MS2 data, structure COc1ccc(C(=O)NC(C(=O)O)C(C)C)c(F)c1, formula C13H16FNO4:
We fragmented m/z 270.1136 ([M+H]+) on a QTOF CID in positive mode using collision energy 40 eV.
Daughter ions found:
95.030 8
110.017 9
153.036 100
